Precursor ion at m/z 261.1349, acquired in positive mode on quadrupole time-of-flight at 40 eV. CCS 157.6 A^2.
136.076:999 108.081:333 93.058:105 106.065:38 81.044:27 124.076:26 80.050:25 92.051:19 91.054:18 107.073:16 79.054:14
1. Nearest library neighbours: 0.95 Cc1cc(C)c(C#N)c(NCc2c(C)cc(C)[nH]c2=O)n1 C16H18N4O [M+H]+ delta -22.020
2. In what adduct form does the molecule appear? [M+H]+
3. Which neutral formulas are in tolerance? C13H16N4O2 (+1.1 ppm), C8H19F3N4S (-2.4 ppm), C12H20O6 (+6.3 ppm); 11 CHNOPSFCl formulas within 10 ppm
4. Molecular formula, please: C13H16N4O2
5. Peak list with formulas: 136.076 C8H10NO+, 108.081 C7H10N+, 93.058 C6H7N+
6. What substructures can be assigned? amide, pyridine, pyrazole
7. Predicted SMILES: Cc1cc(C)c(CNC(=O)Cn2cccn2)c(=O)[nH]1
